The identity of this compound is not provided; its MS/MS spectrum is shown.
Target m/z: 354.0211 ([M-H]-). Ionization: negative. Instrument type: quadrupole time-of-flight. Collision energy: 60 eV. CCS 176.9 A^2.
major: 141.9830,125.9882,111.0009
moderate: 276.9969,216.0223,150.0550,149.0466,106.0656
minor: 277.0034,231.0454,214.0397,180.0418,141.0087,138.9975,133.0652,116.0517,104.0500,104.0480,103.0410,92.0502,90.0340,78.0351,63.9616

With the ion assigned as [M-H]-, the free molecule has mass 354.0211 + 1.0073 = 355.0284.
Elemental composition C15H14ClNO5S (+0.7 ppm, RDBE 9), picked from 131 formulas within 10 ppm.
Breaking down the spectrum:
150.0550 C8H8NO2-, loss of C7H5ClO3S
111.0009 C6H4Cl-, loss of C9H9NO5S
106.0656 C7H8N-, loss of C8H5ClO5S
104.0500 C7H6N-, loss of C8H7ClO5S
63.9616 O2S-, loss of C15H13ClNO3
Fragment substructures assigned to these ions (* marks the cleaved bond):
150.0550 *Nc1ccc(CC(=O)O)cc1
111.0009 *c1ccc(Cl)cc1*
106.0656 *Cc1ccc(N*)cc1
104.0500 *Cc1ccc(N*)cc1
Record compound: 2-[4-(5-chloro-2-methoxybenzenesulfonamido)phenyl]acetic acid [C15H14ClNO5S] COc1ccc(Cl)cc1S(=O)(=O)Nc1ccc(CC(=O)O)cc1
A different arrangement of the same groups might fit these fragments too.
